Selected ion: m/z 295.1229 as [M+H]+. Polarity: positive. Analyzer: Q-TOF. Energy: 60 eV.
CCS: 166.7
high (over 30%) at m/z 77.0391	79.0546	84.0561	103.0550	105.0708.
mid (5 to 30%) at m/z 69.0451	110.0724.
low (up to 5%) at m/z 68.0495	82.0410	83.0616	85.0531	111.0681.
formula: C13H18N4O2S
groups: sulfonamide, benzene ring
smiles: Cc1ccc(C)c(S(=O)(=O)NC(C)c2nncn2C)c1
name: 2,5-dimethyl-N-[1-(4-methyl-4H-1,2,4-triazol-3-yl)ethyl]benzene-1-sulfonamide
